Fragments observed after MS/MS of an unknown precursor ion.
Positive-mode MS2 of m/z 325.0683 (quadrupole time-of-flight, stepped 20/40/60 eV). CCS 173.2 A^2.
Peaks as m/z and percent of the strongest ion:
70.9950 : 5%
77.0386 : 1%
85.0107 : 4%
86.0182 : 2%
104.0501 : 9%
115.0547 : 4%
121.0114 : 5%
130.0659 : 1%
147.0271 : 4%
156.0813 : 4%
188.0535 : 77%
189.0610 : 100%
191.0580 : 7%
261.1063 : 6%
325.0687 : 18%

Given [M+H]+, one obtains M = 325.0683 - 1.0073 = 324.0610 Da.
The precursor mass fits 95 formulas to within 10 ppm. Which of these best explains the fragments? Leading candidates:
C12H10F2N6OS +1.7 ppm, 98%
C9H11F3N6O2S -1.9 ppm, 100%
C14H16N2O3S2 +2.4 ppm, 100%
C10H12F3N4O3P +3.4 ppm, 98%
C10H15F2N4O2PS -3.4 ppm, 100%
Coverage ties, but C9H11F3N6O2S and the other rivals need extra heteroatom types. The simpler C14H16N2O3S2 is right (+2.4 ppm; RDBE 8).
The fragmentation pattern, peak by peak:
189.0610 C11H11NS+, loss of C3H6NO3S
188.0535 C11H10NS+, loss of C3H7NO3S
Matched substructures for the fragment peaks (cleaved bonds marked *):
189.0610 *Cc1sc(-c2ccccc2)nc1C
188.0535 *Cc1sc(-c2ccccc2)nc1C
We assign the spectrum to 2-[(4-methyl-2-phenyl-1,3-thiazol-5-yl)methanesulfonyl]propanamide, formula C14H16N2O3S2, SMILES Cc1nc(-c2ccccc2)sc1CS(=O)(=O)C(C)C(N)=O.
No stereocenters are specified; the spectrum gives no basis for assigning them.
